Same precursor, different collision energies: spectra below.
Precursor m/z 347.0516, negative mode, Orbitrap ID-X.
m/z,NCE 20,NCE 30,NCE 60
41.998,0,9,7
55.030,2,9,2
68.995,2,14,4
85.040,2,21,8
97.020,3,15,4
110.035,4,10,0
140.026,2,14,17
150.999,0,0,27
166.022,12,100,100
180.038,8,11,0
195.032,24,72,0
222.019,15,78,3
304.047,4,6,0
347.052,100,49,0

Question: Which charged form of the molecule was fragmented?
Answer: [M-H]-
Question: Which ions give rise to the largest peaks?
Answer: 140.026 C5H3FN3O-, 68.995 CF3-
Question: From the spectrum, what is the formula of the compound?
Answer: C13H12ClF3N4O2
Question: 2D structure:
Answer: Cc1ccc(NC(=O)Cn2nc(C(F)(F)F)n(C)c2=O)cc1Cl
